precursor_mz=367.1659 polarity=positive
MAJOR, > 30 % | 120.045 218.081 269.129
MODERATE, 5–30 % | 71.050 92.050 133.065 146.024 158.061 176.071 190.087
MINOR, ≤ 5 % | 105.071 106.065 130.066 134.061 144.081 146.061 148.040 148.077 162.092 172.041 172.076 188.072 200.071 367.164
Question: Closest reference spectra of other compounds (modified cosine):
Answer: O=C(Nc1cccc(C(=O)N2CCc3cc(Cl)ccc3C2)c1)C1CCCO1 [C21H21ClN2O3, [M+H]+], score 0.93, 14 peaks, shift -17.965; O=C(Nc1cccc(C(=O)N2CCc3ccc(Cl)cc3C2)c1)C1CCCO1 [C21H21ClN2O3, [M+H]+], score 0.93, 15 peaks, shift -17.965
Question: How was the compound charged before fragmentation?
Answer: [M+H]+
Question: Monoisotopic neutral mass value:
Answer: 366.1580
Question: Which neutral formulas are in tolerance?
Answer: C21H22N2O4 (+1.8 ppm), C15H23N6O3P (+4.6 ppm), C16H20F2N6O2 (-8.1 ppm); 80 CHNOPSFCl formulas within 10 ppm
Question: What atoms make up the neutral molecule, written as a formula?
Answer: C21H22N2O4
Question: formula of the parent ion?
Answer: C21H23N2O4+
Question: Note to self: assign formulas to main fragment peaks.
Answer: 269.129 C16H17N2O2+, 218.081 C12H12NO3+, 190.087 C11H12NO2+, 176.071 C10H10NO2+, 158.061 C10H8NO+, 120.045 C7H6NO+, 92.050 C6H6N+, 71.050 C4H7O+
Question: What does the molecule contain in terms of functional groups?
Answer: amide; phenol; benzene ring
Question: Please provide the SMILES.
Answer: c1cc(NC(=O)C2CCCO2)cc(C(=O)N2CCc3ccc(O)cc3C2)c1
Question: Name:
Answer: N-[3-(7-hydroxy-1,2,3,4-tetrahydroisoquinoline-2-carbonyl)phenyl]oxolane-2-carboxamide
Question: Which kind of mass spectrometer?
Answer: Bruker timsTOF Pro 2
Question: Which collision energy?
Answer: 40 eV
Question: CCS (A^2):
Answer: 194.4
